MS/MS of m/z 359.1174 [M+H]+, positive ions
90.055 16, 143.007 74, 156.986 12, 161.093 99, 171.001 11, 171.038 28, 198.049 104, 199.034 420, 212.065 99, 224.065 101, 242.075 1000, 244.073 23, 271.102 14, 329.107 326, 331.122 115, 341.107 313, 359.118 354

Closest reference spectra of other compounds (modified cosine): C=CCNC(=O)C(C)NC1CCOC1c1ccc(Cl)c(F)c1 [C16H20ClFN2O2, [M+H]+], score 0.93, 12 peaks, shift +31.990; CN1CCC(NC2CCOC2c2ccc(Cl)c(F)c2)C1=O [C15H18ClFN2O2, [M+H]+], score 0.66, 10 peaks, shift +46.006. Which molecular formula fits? C16H20ClFN2O4. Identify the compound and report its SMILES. COC(=O)CNC(=O)C(C)NC1CCOC1c1ccc(Cl)c(F)c1. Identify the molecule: rac-methyl 2-(2-{[(2R,3S)-2-(4-chloro-3-fluorophenyl)oxolan-3-yl]amino}propanamido)acetate. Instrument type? Bruker timsTOF Pro 2. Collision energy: 20 eV. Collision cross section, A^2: 184.8.
